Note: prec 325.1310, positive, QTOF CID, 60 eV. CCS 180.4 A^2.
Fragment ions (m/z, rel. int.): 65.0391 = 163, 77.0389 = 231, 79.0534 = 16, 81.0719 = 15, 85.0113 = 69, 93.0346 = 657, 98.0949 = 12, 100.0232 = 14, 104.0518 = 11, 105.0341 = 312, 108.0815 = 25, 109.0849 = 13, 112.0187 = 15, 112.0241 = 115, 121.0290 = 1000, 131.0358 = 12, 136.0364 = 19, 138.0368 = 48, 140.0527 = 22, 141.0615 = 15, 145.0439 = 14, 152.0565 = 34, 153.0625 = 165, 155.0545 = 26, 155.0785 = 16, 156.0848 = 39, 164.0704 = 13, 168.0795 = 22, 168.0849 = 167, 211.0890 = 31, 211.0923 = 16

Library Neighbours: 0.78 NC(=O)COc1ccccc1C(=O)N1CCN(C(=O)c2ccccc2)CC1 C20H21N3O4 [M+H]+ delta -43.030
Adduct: [M+H]+
Formula: C17H16N4O3
Fragments: 121.0290 C7H5O2+; 105.0341 C7H5O+; 93.0346 C6H5O+
Name: 4-hydroxy-N-{2-[(5-phenyl-1,2,4-oxadiazol-3-yl)amino]ethyl}benzamide
Smiles: O=C(NCCNc1noc(-c2ccccc2)n1)c1ccc(O)cc1
